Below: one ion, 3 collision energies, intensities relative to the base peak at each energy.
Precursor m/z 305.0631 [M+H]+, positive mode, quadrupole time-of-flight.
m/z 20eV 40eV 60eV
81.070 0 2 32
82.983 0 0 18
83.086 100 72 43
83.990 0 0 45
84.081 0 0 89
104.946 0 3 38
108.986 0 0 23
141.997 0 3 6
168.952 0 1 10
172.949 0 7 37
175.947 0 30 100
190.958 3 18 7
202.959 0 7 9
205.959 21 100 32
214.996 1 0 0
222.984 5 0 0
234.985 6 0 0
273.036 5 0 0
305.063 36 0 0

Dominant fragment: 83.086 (C6H11+) at low energy, 175.947 (C4H2NO3S2+) at high energy.
Question: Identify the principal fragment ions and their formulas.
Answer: 205.959 C5H4NO4S2+, 190.958 C4H3N2O3S2+, 175.947 C4H2NO3S2+, 172.949 C4HN2O2S2+, 84.081 C5H10N+, 83.990 C3H2NS+, 83.086 C6H11+, 82.983 C3HNS+
Question: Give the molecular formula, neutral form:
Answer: C11H16N2O4S2
Question: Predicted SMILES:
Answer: C(=O)(OC)c1nscc1S(=O)(=O)N1CCCC1(C)C
